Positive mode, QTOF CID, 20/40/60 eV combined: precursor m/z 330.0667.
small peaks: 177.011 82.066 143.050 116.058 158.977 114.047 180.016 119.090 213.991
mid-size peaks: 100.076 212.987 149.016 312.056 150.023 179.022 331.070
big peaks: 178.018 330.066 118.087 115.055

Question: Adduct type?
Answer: [M+H]+
Question: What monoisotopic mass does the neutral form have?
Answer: 329.0585
Question: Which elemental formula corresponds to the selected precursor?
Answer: C15H18Cl2NO3+
Question: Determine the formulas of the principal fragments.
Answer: 312.056 C15H16Cl2NO2+, 212.987 C10H7Cl2O+, 177.011 C10H6ClO+, 150.023 C9H7Cl+, 149.016 C9H6Cl+, 118.087 C5H12NO2+, 115.055 C9H7+, 100.076 C5H10NO+
Question: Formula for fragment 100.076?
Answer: C5H10NO+
Question: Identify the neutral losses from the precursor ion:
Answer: H2O (water) to 312.056
Question: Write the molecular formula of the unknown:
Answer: C15H17Cl2NO3
Question: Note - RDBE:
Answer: 7
Question: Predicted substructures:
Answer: amide; alcohol; benzene ring; pyrrolidine; aryl chloride
Question: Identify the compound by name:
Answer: 1-[2-(2,4-dichlorophenyl)cyclopropanecarbonyl]-5-(hydroxymethyl)pyrrolidin-3-ol
Question: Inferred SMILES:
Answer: O=C(C1CC1c1ccc(Cl)cc1Cl)N1CC(O)CC1CO
